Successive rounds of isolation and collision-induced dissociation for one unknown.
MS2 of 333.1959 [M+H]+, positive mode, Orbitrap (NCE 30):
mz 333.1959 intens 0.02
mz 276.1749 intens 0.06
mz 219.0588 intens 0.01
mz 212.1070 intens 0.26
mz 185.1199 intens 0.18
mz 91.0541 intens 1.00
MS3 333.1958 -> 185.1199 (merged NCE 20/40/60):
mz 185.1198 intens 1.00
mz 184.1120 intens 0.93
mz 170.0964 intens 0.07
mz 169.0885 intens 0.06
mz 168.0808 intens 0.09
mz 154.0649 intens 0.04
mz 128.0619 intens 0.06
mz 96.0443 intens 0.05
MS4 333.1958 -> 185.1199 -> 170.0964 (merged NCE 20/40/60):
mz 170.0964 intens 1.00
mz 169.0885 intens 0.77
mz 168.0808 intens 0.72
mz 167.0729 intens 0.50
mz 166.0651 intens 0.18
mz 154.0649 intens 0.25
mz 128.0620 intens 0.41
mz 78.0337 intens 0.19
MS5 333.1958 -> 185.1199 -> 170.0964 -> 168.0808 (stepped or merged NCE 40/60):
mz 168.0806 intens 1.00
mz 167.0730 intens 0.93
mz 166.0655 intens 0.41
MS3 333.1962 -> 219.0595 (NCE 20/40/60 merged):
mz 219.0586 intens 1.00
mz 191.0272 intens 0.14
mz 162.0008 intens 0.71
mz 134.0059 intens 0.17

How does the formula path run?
C22H25N2O+ -(C9H10NO)-> C13H15N+ -(CH3)-> C12H12N+ -(H2)-> C12H10N+
Candidate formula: C22H24N2O. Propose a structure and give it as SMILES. Cc1ccc(-c2cc(C(=O)N(C)Cc3ccccc3)c(C)[nH]2)cc1C.
